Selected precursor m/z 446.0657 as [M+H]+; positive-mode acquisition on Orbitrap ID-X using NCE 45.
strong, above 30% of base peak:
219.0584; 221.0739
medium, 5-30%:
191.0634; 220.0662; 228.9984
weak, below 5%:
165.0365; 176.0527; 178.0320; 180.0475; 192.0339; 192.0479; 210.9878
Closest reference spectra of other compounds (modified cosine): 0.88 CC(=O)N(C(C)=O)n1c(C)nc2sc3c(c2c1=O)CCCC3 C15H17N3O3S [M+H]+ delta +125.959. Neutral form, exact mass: 445.0587. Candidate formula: C17H15ClF3N5O2S. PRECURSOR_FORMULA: C17H16ClF3N5O2S+. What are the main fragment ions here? 210.9878 C6H3ClF3N2O+. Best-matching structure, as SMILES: Cc1nc2sc3c(c2c(=O)n1NC(=O)c1nn(C)c(C(F)(F)F)c1Cl)CCCC3.
